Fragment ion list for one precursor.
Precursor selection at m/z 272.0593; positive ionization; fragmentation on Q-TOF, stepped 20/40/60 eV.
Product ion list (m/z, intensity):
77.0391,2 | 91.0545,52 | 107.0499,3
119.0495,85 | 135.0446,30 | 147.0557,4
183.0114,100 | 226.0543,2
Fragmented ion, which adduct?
[M+H]+
Deduce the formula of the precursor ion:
C11H14NO5S+
Main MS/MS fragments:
183.0114 C8H7O3S+, 119.0495 C8H7O+, 91.0545 C7H7+
Annotation, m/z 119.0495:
C8H7O+
Which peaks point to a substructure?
91.0545 = benzyl/tropylium, 77.0391 = phenyl
Molecular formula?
C11H13NO5S
Molecule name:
2-(N-methyl-2,3-dihydro-1-benzofuran-5-sulfonamido)acetic acid
In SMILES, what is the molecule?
CN(CC(=O)O)S(=O)(=O)c1ccc2c(c1)CCO2
